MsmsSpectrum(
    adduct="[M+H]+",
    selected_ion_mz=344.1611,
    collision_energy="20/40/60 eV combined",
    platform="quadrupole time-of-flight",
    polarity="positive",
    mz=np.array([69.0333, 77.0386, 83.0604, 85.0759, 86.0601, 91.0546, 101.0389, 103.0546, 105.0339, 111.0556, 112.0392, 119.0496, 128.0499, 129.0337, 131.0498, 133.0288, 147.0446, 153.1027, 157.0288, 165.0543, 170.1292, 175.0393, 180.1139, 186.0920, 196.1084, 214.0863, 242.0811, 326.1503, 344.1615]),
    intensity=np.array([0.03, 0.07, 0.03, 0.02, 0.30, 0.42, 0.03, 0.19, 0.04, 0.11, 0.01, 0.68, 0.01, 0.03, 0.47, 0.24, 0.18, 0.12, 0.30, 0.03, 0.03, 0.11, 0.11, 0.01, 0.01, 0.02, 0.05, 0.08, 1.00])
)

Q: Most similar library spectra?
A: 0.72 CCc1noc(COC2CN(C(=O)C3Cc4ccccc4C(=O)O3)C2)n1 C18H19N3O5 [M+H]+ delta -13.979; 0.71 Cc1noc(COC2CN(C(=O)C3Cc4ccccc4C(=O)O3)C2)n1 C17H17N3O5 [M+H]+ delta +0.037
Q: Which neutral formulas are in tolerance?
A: C13H24F3N3O2S (-0.9 ppm), C15H22FN3O5 (-1.5 ppm), C18H21N3O4 (+1.8 ppm); 50 CHNOPSFCl formulas within 10 ppm
Q: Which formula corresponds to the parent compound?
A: C18H21N3O4
Q: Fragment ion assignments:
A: 131.0498 C9H7O+; 119.0496 C8H7O+; 91.0546 C7H7+
Q: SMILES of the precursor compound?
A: CC(C)c1noc(CCCNC(=O)C2Cc3ccccc3C(=O)O2)n1
Q: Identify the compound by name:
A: 1-oxo-N-{3-[3-(propan-2-yl)-1,2,4-oxadiazol-5-yl]propyl}-3,4-dihydro-1H-2-benzopyran-3-carboxamide
